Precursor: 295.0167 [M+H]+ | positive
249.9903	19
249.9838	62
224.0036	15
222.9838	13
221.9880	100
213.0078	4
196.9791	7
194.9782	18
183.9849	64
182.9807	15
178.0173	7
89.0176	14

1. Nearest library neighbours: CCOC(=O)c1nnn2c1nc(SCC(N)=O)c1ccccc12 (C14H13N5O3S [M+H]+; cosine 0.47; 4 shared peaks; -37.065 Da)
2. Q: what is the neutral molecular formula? C10H7ClN6OS
3. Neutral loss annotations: CH3NO (formamide (or NH3 + CO)) to 249.9903
4. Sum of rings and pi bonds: 10
5. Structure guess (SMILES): NC(=O)CSc1nc2ccc(Cl)cc2c2nnnn12
6. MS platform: Bruker timsTOF Pro 2
7. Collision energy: 20 eV
8. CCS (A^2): 159.9
